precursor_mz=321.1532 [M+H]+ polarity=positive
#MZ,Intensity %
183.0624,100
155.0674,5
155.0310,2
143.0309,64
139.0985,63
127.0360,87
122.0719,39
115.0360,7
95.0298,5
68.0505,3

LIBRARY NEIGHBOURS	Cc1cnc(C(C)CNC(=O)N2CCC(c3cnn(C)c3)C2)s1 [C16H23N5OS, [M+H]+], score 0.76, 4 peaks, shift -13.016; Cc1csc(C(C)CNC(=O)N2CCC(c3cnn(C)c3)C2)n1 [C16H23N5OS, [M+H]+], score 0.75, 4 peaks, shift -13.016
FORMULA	C16H18F2N4O
GROUPS	secondary amine; benzene ring; aryl fluoride
SMILES	Fc1cc(F)c2c(c1)OCCCC2NCc1nc(C2CC2)n[nH]1
INSTRUMENT	Bruker timsTOF Pro 2
COLLISION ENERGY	20/40/60 eV combined
CCS	174.2
